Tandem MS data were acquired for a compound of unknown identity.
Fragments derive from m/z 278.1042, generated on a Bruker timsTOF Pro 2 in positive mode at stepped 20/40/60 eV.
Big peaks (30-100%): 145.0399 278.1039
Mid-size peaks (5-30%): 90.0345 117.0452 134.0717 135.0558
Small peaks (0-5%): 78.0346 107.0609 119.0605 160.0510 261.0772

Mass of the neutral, [M+H]+ basis: 278.1042 - 1.0073 = 277.0969 Da
Note: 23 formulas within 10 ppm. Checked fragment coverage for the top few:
C15H11N5O +2.0 ppm, 100%
C12H12FN5O2 -2.1 ppm, 100%
C13H16N3O2P -3.9 ppm, 100%
Result: C15H11N5O (+2.0 ppm, RDBE 13). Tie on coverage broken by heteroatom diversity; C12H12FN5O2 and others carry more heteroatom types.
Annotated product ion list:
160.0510 C8H6N3O+, loss of C7H6N2
145.0399 C8H5N2O+, loss of C7H7N3
134.0717 C7H8N3+, loss of C8H4N2O
117.0452 C7H5N2+, loss of C8H7N3O
Explained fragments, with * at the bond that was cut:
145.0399 *C(=O)c1cnn2ccccc12
134.0717 *Nc1ccc2c[nH]nc2c1
Record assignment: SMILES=c1cccc2c(C(=O)Nc3ccc4c[nH]nc4c3)cnn12; formula=C15H11N5O
